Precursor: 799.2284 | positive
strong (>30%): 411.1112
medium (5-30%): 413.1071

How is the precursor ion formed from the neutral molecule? [2M+Na]+
What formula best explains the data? C18H20N4O4S
Elemental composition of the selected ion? C36H40N8NaO8S2+
MS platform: Bruker timsTOF Pro 2
CE: 40 eV
CCS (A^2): 274.1
